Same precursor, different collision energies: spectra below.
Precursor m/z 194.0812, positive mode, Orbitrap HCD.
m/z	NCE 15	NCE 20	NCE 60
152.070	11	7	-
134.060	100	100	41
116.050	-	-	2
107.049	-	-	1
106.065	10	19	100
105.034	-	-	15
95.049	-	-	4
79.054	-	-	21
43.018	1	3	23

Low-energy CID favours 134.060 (C8H8NO+), whereas high-energy CID favours 106.065 (C7H8N+).
{"adduct": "[M+H]+", "fragments": "152.070 C8H10NO2+; 134.060 C8H8NO+; 106.065 C7H8N+; 105.034 C7H5O+; 79.054 C6H7+; 43.018 C2H3O+", "formula": "C10H11NO3", "smiles": "N(C(C)=O)c1ccccc1CC(=O)O", "name": "2-(2-acetamidophenyl)acetic acid"}
